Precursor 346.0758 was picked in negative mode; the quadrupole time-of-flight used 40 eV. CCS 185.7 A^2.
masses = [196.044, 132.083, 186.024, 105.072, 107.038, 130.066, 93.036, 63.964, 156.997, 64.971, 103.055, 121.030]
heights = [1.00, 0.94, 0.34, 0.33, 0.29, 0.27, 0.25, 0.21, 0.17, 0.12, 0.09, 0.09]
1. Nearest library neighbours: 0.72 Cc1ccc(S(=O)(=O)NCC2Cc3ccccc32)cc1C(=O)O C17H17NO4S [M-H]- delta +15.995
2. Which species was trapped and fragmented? [M-H]-
3. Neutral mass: 347.0827
4. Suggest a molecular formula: C17H17NO5S
5. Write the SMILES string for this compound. c1(OC)ccc(C(=O)O)cc1S(=O)(=O)NCC1Cc2ccccc21
